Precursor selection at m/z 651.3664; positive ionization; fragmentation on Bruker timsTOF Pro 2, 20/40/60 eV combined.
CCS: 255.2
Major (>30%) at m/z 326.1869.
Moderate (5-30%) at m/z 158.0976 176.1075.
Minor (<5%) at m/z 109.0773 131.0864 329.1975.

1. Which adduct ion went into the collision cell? [2M+H]+
2. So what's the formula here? C19H23N3O2
3. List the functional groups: amide, benzene ring, pyrrolidine, pyrazole
4. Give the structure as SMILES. Cc1n[nH]c(C)c1CCC(=O)N1CCC2(C1)OCc1ccccc12
5. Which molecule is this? 3-(3,5-dimethyl-1H-pyrazol-4-yl)-1-{3H-spiro[2-benzofuran-1,3'-pyrrolidin]-1'-yl}propan-1-one
